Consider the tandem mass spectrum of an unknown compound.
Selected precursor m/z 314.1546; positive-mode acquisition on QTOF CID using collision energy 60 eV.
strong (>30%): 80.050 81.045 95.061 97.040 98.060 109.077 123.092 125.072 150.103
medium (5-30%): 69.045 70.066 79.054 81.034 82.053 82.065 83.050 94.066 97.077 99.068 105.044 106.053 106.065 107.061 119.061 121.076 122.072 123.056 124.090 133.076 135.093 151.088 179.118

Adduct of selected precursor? [M+H]+
PRECURSOR_FORMULA: C14H24N3O3S+
What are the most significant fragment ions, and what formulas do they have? 123.092 C7H11N2+; 109.077 C6H9N2+; 81.045 C4H5N2+
Precursor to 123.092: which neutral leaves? C7H13NO3S
Elemental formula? C14H23N3O3S
Does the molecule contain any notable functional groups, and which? sulfonamide; pyrazole
Give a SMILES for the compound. C=CCCS(=O)(=O)NC1CCCOC1c1cnn(CC)c1
